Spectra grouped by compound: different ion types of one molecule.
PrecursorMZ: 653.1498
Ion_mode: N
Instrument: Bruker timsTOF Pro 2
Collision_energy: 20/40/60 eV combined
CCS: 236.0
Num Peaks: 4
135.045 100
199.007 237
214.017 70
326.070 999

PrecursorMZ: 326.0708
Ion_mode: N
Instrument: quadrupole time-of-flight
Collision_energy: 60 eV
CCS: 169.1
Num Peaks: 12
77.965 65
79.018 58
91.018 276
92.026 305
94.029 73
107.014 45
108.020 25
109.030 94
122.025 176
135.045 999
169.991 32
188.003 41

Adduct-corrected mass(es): 327.0785 from 653.1498 as [2M-H]-; 327.0781 from 326.0708 as [M-H]-.
FORMULA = C14H17NO6S
FRAGMENTS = from the [M-H]- precursor, 135.045 C8H7O2-; 109.030 C6H5O2-; 94.029 C5H4NO-; 92.026 C6H4O-; 91.018 C6H3O-
SMILES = O=C(O)C(CC1CC1)NS(=O)(=O)c1cccc2c1OCCO2
